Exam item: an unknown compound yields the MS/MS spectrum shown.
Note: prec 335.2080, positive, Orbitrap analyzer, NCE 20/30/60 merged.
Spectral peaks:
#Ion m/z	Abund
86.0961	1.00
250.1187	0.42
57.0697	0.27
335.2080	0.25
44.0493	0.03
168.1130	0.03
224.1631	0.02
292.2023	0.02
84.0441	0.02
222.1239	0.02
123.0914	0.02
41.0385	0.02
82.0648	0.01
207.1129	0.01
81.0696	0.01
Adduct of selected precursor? [M+H]+. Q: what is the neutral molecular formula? C17H26N4O3. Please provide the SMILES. CC(C)CN1CC(C(=O)N2CCC(Cc3ncon3)CC2)CC1=O.
